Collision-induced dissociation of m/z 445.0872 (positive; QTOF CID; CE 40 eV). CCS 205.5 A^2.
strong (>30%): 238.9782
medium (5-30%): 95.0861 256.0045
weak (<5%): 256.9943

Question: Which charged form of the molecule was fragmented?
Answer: [M+H]+
Question: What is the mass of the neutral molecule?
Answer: 444.0790
Question: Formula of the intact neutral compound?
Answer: C18H22Cl2N4O3S
Question: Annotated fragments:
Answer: 256.0045 C10H8Cl2N3O+; 95.0861 C7H11+
Question: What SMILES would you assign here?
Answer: CS(=O)(=O)NC1(CNC(=O)c2ccn(-c3ccc(Cl)c(Cl)c3)n2)CCCCC1
